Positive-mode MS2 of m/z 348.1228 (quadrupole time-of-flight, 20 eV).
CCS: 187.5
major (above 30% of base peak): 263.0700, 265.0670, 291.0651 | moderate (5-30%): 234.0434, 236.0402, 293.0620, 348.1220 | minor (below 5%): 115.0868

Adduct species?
[M+H]+
Neutral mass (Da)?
347.1149
Formula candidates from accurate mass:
C11H21ClF3N5S (-0.9 ppm), C16H18ClN5O2 (+1.8 ppm), C22H18FNS (+3.2 ppm), C11H18FN7O3S (-5.9 ppm); 77 CHNOPSFCl formulas within 10 ppm
Write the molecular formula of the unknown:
C16H18ClN5O2
Composition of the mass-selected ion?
C16H19ClN5O2+
Structure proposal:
CCN1CN(C(=O)Nc2nn(-c3ccccc3Cl)cc2C)CC1=O
Name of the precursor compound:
N-[1-(2-chlorophenyl)-4-methyl-1H-pyrazol-3-yl]-3-ethyl-4-oxoimidazolidine-1-carboxamide
